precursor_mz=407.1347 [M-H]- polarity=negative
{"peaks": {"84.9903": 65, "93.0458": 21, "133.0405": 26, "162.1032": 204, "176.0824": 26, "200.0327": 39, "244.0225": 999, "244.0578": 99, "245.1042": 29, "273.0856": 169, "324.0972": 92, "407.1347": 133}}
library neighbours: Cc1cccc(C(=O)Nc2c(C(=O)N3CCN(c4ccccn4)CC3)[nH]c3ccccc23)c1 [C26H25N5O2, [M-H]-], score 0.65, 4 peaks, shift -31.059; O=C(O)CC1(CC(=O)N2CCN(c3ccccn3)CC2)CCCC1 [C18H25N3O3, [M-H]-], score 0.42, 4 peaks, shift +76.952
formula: C19H19F3N4O3
fragments: 273.0856 C12H12F3N2O2-; 244.0225 C10H5F3NO3-; 200.0327 C9H5F3NO-; 162.1032 C9H12N3-; 84.9903 CF3O-
groups: amide; benzene ring; pyridine; piperazine; trifluoromethyl
smiles: O=C(NCC(=O)N1CCN(c2ccccn2)CC1)c1ccc(OC(F)(F)F)cc1
name: N-{2-OXO-2-[4-(PYRIDIN-2-YL)PIPERAZIN-1-YL]ETHYL}-4-(TRIFLUOROMETHOXY)BENZAMIDE
instrument: Orbitrap ID-X
collision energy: NCE 30
